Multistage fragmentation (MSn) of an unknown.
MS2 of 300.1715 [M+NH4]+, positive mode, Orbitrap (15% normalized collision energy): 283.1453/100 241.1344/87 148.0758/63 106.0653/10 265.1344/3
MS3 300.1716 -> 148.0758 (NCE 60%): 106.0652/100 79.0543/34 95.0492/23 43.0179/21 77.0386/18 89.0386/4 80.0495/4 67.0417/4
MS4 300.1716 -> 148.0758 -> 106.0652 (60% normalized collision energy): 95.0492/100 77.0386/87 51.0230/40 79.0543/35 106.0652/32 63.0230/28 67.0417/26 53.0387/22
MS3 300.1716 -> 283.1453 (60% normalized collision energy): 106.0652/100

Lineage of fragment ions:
C17H22N3O2+ -(C8H12N2O)-> C9H10NO+ -(C2H2O)-> C7H8N+
C17H22N3O2+ -(H3N)-> C17H19N2O2+
1. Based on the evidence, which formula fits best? C17H18N2O2
2. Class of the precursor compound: Diphenylmethanes
3. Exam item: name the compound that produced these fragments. 4',4''-Methylenebis(acetanilide)
4. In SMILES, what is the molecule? CC(=O)Nc1ccc(Cc2ccc(NC(C)=O)cc2)cc1
